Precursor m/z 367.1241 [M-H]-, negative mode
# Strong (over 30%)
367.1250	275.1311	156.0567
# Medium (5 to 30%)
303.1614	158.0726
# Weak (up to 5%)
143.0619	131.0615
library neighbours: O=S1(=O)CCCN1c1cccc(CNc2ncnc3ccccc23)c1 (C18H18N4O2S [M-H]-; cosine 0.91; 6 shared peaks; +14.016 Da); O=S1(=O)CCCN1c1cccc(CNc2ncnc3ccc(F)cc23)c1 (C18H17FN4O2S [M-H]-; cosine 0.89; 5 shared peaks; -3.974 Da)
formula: C19H20N4O2S
precursor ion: C19H19N4O2S-
smiles: Cc1ccc2ncnc(NCc3cccc(N4CCCS4(=O)=O)c3)c2c1
name: 2-(3-{[(6-methylquinazolin-4-yl)amino]methyl}phenyl)-1lambda6,2-thiazolidine-1,1-dione
instrument: Bruker timsTOF Pro 2
collision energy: 20/40/60 eV combined
ccs: 185.8
